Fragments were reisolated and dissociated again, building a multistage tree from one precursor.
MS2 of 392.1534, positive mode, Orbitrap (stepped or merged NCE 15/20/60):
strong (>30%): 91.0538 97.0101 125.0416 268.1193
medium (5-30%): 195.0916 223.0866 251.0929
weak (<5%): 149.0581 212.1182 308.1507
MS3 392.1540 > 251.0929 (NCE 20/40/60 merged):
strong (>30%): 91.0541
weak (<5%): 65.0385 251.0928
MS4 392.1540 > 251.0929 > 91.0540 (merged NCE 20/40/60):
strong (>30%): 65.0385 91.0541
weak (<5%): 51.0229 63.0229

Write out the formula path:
C21H22N5OS+ -(C7H11NS)-> C14H11N4O+ -(C7H4N4O)-> C7H7+
1. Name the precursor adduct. [M+H]+
2. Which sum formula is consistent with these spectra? C21H21N5OS
3. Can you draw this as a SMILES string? c1(Cn2nnc(C(=O)NC(CC)c3cccs3)c2-n2cccc2)ccccc1
